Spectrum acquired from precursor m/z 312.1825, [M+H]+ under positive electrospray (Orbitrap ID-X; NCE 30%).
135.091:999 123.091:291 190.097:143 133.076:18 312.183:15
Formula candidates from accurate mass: C14H22FN5O2 (-1.7 ppm), C17H21N5O (+2.0 ppm), C16H26ClN3O (-3.9 ppm); 10 CHNOPSFCl formulas within 5 ppm
Identify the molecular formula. C17H21N5O
What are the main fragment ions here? 190.097 C10H12N3O+, 135.091 C8H11N2+, 123.091 C7H11N2+
Deduced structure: CN(C)c1ncccc1CNC(=O)c1ncnc2c1CCCC2
